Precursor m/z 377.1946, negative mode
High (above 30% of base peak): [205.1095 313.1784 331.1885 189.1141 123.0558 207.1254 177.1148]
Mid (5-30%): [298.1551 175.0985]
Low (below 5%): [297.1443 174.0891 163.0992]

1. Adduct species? [M+HCOO]-
2. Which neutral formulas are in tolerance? C16H24N6O2 (+1.0 ppm), C11H24F4N6O (+4.9 ppm), C14H23F3N6 (+8.3 ppm); 26 CHNOPSFCl formulas within 10 ppm
3. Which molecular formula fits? C16H24N6O2
4. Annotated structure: CN(C)c1nnc(C2CC(O)C(CNC(=O)c3ccn(C)c3)C2)[nH]1
5. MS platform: Bruker timsTOF Pro 2
6. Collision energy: 40 eV
7. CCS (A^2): 193.0
